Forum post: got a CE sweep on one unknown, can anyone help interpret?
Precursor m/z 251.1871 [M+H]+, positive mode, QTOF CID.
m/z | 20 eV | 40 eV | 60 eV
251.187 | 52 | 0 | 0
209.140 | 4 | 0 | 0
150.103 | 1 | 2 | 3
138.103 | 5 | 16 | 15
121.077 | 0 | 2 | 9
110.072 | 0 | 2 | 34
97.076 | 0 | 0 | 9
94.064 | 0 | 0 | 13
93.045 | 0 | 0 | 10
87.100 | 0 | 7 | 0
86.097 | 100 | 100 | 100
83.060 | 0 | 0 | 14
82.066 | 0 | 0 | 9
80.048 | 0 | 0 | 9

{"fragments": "138.103 C7H12N3+; 110.072 C5H8N3+; 94.064 C6H8N+; 86.097 C5H12N+; 83.060 C4H7N2+", "formula": "C13H22N4O", "smiles": "CC(C)N(C)CC(=O)Nc1c2c(nn1C)CCC2"}
